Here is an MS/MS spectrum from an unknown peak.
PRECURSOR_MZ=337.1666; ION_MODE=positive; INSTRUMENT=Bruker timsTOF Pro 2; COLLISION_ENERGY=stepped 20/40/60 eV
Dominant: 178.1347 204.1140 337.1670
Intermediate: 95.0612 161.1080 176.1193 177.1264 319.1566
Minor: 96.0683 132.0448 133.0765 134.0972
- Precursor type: [M+H]+
- Assigned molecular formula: C19H20N4O2
- Annotation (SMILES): O=C(Cc1noc2ccccc12)Nc1ccc(N2CCCCC2)cn1
